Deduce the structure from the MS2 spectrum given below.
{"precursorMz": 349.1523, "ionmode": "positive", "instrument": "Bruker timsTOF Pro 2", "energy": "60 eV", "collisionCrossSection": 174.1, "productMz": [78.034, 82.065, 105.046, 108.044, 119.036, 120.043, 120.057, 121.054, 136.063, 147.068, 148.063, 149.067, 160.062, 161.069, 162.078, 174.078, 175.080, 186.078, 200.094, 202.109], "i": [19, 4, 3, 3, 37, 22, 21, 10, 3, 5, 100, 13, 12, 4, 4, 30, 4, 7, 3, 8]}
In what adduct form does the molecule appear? [M+H]+. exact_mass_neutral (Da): 348.1447. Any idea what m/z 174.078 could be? C8H8N5+. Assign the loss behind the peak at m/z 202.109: C7H5N3O. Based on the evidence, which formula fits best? C17H16N8O. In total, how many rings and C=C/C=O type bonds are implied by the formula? 14. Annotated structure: c1ccc(-c2noc(C3CCN(c4ncnc5[nH]ncc45)CC3)n2)nc1.
